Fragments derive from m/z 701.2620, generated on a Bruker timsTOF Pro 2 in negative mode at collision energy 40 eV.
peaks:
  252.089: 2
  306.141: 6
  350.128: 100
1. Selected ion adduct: [2M-H]-
2. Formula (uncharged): C17H22ClN3O3
